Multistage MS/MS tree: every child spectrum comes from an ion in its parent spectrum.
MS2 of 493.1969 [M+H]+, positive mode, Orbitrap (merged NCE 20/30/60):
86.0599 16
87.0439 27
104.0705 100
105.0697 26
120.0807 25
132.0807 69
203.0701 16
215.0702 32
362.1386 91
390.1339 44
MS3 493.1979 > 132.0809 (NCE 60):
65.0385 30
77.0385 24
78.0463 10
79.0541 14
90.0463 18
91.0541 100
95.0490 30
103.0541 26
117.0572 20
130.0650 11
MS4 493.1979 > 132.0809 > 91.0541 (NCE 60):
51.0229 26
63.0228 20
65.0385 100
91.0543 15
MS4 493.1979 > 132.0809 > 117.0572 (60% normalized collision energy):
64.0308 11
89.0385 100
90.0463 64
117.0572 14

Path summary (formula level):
C27H29N2O7+ -(C18H19NO7)-> C9H10N+ -(C2H3N)-> C7H7+
C27H29N2O7+ -(C18H19NO7)-> C9H10N+ -(CH3)-> C8H7N+
1. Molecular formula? C27H28N2O7
2. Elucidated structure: O=C(O)CCCNC(=O)C(Cc1ccccc1)NC(=O)COc1ccc2c3c(c(=O)oc2c1)CCC3
